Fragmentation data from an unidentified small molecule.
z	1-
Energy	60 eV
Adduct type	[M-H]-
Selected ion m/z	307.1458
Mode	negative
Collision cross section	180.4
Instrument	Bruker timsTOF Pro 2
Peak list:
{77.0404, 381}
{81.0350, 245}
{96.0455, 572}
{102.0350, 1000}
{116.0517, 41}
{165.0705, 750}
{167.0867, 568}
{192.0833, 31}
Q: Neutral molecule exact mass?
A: 308.1525
Q: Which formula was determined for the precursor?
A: C19H19N2O2-
Q: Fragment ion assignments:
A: 192.0833 C14H10N-, 167.0867 C13H11-, 165.0705 C13H9-, 116.0517 C8H6N-, 102.0350 C7H4N-, 96.0455 C5H6NO-, 81.0350 C5H5O-, 77.0404 C6H5-
Q: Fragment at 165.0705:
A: C13H9-
Q: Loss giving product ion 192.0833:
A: C5H9NO2
Q: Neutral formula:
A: C19H20N2O2
Q: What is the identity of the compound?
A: (2R)-N-(diphenylmethyl)-6-oxopiperidine-2-carboxamide
Q: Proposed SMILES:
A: O=C1CCCC(C(=O)NC(c2ccccc2)c2ccccc2)N1
